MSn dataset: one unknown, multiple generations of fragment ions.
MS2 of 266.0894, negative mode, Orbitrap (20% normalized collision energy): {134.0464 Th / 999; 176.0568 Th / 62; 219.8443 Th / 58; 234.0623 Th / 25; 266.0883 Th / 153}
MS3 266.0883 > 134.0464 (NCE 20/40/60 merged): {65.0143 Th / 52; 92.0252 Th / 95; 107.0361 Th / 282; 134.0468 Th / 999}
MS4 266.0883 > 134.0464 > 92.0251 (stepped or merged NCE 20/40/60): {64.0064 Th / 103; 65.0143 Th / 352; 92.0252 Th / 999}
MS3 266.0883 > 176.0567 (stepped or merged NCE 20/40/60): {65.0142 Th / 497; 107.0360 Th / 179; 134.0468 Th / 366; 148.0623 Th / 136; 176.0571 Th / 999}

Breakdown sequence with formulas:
C10H12N5O4- -(C3H6O3)-> C7H6N5O-
Adduct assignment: [M-H]-. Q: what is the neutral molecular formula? C10H13N5O4. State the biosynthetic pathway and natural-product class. Carbohydrates; Nucleosides; Purine nucleos(t)ides. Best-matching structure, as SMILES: Nc1ncnc2c1ncn2C1OC(CO)C(O)C1O. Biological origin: Crocus sativus, Ophiocordyceps sinensis and 58 more.
